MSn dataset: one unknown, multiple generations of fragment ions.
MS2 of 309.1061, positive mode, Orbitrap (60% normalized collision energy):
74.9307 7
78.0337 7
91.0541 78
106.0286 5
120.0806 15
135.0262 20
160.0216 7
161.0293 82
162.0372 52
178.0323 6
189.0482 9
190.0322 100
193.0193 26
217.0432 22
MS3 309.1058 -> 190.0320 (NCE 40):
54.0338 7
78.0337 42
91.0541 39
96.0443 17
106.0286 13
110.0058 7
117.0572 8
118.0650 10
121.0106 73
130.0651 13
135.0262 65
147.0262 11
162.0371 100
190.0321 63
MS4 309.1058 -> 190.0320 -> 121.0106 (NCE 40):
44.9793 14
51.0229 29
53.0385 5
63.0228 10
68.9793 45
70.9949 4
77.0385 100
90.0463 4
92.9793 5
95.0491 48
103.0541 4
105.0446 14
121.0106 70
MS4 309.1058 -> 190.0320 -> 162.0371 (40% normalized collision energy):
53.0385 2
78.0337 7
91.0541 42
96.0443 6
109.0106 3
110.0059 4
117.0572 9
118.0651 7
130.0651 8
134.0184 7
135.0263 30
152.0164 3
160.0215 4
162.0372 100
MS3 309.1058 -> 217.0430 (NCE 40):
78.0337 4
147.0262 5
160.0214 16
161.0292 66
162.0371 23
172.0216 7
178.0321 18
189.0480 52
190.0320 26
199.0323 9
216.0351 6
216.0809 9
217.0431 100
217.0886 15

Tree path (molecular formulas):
C18H17N2OS+ -(C8H9N)-> C10H8NOS+ -(CO)-> C9H8NS+
C18H17N2OS+ -(C7H8)-> C11H9N2OS+
adduct	[M+H]+
formula	C18H16N2OS
name	N-BENZYL-N-METHYL-6-(THIOPHEN-2-YL)PYRIDINE-3-CARBOXAMIDE
smiles	s1cccc1-c1ccc(C(=O)N(C)Cc2ccccc2)cn1
